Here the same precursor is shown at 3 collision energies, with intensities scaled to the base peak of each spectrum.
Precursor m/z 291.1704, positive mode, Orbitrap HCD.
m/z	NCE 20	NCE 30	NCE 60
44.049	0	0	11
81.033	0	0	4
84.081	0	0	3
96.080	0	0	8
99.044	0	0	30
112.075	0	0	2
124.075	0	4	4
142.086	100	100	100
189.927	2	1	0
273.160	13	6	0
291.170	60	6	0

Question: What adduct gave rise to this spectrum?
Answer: [M+H]+
Question: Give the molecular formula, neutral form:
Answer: C16H22N2O3
Question: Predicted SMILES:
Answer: Cc1ccc(NC(=O)CN2CCC(C(=O)O)CC2)c(C)c1
